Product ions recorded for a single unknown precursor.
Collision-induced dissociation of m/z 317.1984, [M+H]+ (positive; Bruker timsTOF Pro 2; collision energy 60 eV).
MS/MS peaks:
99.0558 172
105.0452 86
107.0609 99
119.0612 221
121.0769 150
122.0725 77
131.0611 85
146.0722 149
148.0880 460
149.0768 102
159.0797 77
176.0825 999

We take [M+H]+, so the intact neutral weighs 317.1984 - 1.0073 = 316.1911 Da.
Mass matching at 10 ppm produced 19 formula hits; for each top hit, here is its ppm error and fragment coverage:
C17H24N4O2 +3.8 ppm, 96%
C12H22F2N8 -7.7 ppm, 48%
C10H21FN10O +8.7 ppm, 54%
Fragments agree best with C17H24N4O2, which has 8 rings plus double bonds and a +3.8 ppm error.
The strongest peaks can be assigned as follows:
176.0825 C9H10N3O+, loss of C8H15NO
148.0880 C8H10N3+, loss of C9H15NO2
121.0769 C7H9N2+, loss of C10H16N2O2
119.0612 C7H7N2+, loss of C10H18N2O2
99.0558 C4H7N2O+, loss of C13H18N2O
Putative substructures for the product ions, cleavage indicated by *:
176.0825 *c1cc(N2CCNC(=O)C2)ccn1
99.0558 *N1CCNC(=O)C1
Conclusion: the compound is CCC1C(C)CCN1C(=O)c1cc(N2CCNC(=O)C2)ccn1, formula C17H24N4O2.
